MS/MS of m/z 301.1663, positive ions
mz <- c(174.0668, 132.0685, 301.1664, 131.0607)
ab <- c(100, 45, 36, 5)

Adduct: [M+H]+
Neutral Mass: 300.1586
Formula: C16H20N4O2
Fragments: 174.0668 C9H8N3O+; 132.0685 C8H8N2+; 131.0607 C8H7N2+
Rdbe: 9
Groups: urea, pyridine, morpholine, imidazole
Smiles: O=C(NCc1ccn2ccnc2c1)N1CCOCC1C1CC1
Instrument: Bruker timsTOF Pro 2
Collision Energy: stepped 20/40/60 eV
Ccs: 176.5
